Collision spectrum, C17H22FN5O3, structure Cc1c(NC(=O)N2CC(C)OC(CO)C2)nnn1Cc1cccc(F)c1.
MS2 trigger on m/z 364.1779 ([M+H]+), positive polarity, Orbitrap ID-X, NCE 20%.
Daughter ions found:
strong (>30%): 364.178 233.084 207.104 132.102
medium (5-30%): 205.077 184.121 158.081 109.045 70.065
weak (<5%): 293.167 179.098 114.091
